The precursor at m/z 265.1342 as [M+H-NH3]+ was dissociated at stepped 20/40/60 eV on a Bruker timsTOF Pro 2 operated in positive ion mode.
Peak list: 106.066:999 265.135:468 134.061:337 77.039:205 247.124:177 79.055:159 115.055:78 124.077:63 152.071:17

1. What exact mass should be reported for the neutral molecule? 281.1528
2. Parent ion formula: C17H17N2O+
3. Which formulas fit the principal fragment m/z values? 247.124 C17H15N2+, 134.061 C8H8NO+, 106.066 C7H8N+, 79.055 C6H7+, 77.039 C6H5+
4. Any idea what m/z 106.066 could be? C7H8N+
5. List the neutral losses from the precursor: H2O (water) to 247.124
6. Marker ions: 77.039 = phenyl
7. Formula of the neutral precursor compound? C17H19N3O
8. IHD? 10
9. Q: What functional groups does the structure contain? amide; primary amine; benzene ring; pyridine
10. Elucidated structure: NC1c2ccccc2CC1NC(=O)c1ncc(C)cc1C
